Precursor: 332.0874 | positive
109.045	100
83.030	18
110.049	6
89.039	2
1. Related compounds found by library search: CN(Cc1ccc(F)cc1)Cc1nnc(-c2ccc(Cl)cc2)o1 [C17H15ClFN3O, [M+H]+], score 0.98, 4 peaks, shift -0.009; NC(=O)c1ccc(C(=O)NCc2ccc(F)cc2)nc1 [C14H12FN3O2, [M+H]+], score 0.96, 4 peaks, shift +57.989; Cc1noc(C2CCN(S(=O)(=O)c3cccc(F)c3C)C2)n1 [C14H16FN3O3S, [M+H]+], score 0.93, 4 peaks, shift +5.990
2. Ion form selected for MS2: [M+H]+
3. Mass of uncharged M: 331.0791
4. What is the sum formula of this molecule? C16H14FN3O2S
5. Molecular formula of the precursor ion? C16H15FN3O2S+
6. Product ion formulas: 109.045 C7H6F+
7. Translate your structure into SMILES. CS(=O)(=O)c1ccc2ncnc(NCc3ccc(F)cc3)c2c1
8. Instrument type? Bruker timsTOF Pro 2
9. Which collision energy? 60 eV
10. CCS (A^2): 179.8
